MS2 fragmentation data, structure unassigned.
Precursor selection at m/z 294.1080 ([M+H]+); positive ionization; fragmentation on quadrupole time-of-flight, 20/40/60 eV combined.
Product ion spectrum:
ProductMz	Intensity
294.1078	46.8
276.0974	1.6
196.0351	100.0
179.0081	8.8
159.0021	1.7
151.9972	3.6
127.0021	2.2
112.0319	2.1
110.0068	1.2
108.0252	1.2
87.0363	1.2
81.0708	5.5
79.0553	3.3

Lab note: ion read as [M+H]+, so M = 294.1080 - 1.0073 = 293.1007 Da.
A 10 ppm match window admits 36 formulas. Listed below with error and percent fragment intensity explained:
C13H15N3O5 -1.5 ppm, 96%
C14H16FN3OS +3.1 ppm, 100%
C11H14F3N3O3 +6.8 ppm, 100%
C7H13F2N9S +8.4 ppm, 99%
Coverage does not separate C14H16FN3OS from C11H14F3N3O3; the formula is C14H16FN3OS (+3.1 ppm, RDBE 8).
Here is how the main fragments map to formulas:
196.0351 C8H7FN3S+, loss of C6H10O
179.0081 C8H4FN2S+, loss of C6H13NO
81.0708 C6H9+, loss of C8H8FN3OS
Matched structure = [(1R,3S)-3-{[5-fluoro-4-(thiophen-3-yl)pyrimidin-2-yl]amino}cyclopentyl]methanol, C14H16FN3OS, OCC1CCC(Nc2ncc(F)c(-c3ccsc3)n2)C1
